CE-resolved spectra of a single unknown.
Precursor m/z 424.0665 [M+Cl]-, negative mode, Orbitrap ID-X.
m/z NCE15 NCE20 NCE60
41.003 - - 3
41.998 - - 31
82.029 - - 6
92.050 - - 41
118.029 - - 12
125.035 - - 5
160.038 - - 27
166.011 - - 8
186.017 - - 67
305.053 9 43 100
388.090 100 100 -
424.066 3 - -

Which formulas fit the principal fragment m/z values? 388.090 C19H13F3N3O3-; 160.038 C7H5F3N-; 118.029 C7H4NO-; 92.050 C6H6N-; 41.998 CNO-. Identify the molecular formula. C19H14F3N3O3. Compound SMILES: Cc1cc(C(=O)Nc2cccc(C(=O)Nc3cccc(C(F)(F)F)c3)c2)on1.
